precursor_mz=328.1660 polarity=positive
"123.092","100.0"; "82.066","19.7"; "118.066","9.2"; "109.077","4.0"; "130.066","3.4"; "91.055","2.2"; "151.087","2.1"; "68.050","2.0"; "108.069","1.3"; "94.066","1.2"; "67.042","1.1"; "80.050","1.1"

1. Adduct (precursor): [M+H]+
2. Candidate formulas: C11H27ClN5O2P (-1.1 ppm), C18H21N3O3 (+1.3 ppm), C11H18FN9O2 (+6.0 ppm), C13H19F2N7O (-9.8 ppm); 36 CHNOPSFCl formulas within 10 ppm
3. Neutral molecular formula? C18H21N3O3
4. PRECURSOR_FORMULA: C18H22N3O3+
5. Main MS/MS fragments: 130.066 C9H8N+, 123.092 C7H11N2+, 118.066 C8H8N+, 109.077 C6H9N2+
6. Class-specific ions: 91.055 = benzyl/tropylium
7. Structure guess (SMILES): Cc1nn(C)c(C)c1CC(=O)N1CC(CC(=O)O)c2ccccc21
8. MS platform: Bruker timsTOF Pro 2
9. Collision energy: 60 eV
10. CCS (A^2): 180.2
